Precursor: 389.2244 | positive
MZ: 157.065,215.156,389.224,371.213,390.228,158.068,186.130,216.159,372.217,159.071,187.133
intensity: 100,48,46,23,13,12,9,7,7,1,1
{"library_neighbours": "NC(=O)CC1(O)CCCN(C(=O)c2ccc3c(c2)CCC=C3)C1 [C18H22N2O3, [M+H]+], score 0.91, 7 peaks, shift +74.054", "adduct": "[M+H]+", "neutral_mass": "388.2162", "formula": "C22H29FN2O3", "precursor_ion": "C22H30FN2O3+", "fragments": "371.213 C22H28FN2O2+, 215.156 C11H20FN2O+, 157.065 C11H9O+", "smiles": "c1cc(C(=O)N2CCC(O)(CNC(=O)C(F)C(C)C)CC2)cc2c1C=CCC2", "instrument": "Bruker timsTOF Pro 2", "collision_energy": "20 eV", "ccs": "203.1"}
